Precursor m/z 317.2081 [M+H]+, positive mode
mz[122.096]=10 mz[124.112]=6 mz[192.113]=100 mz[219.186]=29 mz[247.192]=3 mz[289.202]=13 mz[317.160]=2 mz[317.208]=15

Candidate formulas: C16H32N2S2 (+0.4 ppm), C16H24N6O (-1.1 ppm), C21H26F2 (+1.8 ppm), C11H24F4N6 (+3.1 ppm); 8 CHNOPSFCl formulas within 5 ppm
Molecular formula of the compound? C16H24N6O
Formula, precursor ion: C16H25N6O+
SMILES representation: CC(C)(C)c1cn(C2CC3CCC(C2)N3Cc2nnco2)nn1
MS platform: Orbitrap ID-X
Which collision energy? 20% (normalized)
